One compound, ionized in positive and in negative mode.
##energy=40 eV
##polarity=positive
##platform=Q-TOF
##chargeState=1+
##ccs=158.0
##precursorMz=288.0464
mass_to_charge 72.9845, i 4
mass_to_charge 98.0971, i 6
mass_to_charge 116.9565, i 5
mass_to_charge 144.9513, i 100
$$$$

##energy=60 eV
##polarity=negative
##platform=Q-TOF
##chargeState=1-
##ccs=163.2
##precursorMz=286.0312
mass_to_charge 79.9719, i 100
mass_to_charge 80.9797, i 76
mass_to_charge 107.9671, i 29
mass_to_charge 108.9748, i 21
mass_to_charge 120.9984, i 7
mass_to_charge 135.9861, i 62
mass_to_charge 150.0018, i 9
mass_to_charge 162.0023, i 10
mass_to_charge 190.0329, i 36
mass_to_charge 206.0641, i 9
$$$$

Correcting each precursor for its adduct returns 287.0391 from 288.0464 as [M+H]+; 287.0385 from 286.0312 as [M-H]-.
formula: C12H14ClNO3S
fragments: from the [M-H]- precursor, 190.0329 C10H8NOS-; 135.9861 C6H2NOS-; 108.9748 C5HOS-; 80.9797 C4HS-; 79.9719 C4S-
smiles: c1cc(C(=O)N2CCCC(C)C2C(=O)O)sc1Cl
